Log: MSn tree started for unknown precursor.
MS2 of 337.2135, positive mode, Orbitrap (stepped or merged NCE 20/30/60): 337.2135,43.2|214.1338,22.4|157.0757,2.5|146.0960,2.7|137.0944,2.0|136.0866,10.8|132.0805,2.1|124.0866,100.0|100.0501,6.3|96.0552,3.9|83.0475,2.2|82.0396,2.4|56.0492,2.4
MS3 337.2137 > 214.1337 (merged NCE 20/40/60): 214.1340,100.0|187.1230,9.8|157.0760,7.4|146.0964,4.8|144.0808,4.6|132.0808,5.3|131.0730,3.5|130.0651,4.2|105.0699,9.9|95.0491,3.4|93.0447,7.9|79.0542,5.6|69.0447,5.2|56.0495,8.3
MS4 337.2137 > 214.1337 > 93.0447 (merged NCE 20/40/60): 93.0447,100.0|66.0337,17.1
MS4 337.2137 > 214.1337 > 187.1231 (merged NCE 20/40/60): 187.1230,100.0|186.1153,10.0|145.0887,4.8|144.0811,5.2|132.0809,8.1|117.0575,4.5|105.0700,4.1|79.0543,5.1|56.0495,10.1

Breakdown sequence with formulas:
C19H25N6+ -(C6H9N3)-> C13H16N3+ -(C8H11N)-> C5H5N2+
C19H25N6+ -(C6H9N3)-> C13H16N3+ -(CHN)-> C12H15N2+
Q: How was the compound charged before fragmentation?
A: [M+H]+
Q: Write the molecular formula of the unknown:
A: C19H24N6
Q: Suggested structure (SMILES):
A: C1CCCn2c1nnc2CNc1cnn(-c2cc(C)ccc2C)c1C
